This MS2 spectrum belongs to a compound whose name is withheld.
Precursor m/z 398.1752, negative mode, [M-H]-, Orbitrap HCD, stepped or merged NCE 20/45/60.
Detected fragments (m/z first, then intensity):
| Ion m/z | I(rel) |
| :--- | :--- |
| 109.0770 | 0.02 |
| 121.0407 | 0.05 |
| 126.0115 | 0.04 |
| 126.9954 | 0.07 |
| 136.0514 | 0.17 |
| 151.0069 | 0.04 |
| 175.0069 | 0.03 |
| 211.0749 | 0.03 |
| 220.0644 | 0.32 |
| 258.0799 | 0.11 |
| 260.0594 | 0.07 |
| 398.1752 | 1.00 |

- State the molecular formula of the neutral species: C21H26ClN5O
- Annotated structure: Cc1nn(-c2ccc(Cl)cc2)c(NC(=O)C(C)Cc2c(C)nn(C)c2C)c1C
